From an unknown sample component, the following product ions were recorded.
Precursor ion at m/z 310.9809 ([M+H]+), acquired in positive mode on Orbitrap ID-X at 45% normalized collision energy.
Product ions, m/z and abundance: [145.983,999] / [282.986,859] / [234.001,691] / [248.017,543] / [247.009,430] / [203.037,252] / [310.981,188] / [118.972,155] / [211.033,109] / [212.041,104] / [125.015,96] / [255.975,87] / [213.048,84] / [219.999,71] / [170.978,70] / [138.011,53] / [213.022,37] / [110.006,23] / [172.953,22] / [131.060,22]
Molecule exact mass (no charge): 309.9734
Parent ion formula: C13H9Cl2N2OS+
Q: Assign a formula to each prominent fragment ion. 282.986 C12H9Cl2N2S+; 248.017 C12H9ClN2S+; 247.009 C12H8ClN2S+; 234.001 C11H7ClN2S+; 212.041 C12H8N2S+; 211.033 C12H7N2S+; 145.983 C5H5ClNS+; 118.972 C4H4ClS+
Which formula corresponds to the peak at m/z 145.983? C5H5ClNS+
Detected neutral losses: CO (carbon monoxide) to 282.986
Diagnostic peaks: 125.015 = chlorobenzyl
What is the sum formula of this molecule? C13H8Cl2N2OS
rdbe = 10
Notes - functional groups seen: lactam; benzene ring; thiophene; aryl chloride
Candidate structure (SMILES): C1N=C(c2ccccc2Cl)c2cc(Cl)sc2NC1=O
